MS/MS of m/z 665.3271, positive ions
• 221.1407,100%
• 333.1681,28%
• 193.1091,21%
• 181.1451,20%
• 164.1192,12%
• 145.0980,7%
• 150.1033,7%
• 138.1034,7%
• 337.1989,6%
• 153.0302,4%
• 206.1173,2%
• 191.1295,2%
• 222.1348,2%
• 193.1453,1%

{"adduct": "[2M+H]+", "formula": "C15H20N6O3", "smiles": "CC(NC(=O)Cn1[nH]c(=O)ccc1=O)c1nnc2n1CCCCC2", "instrument": "Bruker timsTOF Pro 2", "collision_energy": "60 eV", "ccs": "239.7"}
